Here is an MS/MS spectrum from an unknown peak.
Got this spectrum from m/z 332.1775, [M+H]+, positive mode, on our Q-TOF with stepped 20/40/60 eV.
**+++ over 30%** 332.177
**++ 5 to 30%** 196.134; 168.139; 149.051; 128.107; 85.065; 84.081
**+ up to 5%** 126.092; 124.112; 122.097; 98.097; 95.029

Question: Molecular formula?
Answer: C18H22FN3O2
Question: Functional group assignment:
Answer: tertiary amine; benzene ring; piperidine; aryl fluoride
Question: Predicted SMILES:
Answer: Fc1cccc(-c2noc(C3CCCN(CC4CCCO4)C3)n2)c1
Question: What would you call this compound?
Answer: 3-[3-(3-fluorophenyl)-1,2,4-oxadiazol-5-yl]-1-[(oxolan-2-yl)methyl]piperidine
